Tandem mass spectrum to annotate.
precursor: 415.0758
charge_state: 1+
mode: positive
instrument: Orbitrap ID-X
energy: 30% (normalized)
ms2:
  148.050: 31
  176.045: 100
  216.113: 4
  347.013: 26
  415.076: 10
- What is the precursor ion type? [M+H]+
- Write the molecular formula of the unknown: C19H19BrN4O2
- Chemical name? N-(4-BROMOPHENYL)-2-{3-CYCLOPENTYL-2-OXO-1H,2H,3H-IMIDAZO[4,5-B]PYRIDIN-1-YL}ACETAMIDE
- Assigned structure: O=C(Cn1c(=O)n(C2CCCC2)c2ncccc21)Nc1ccc(Br)cc1
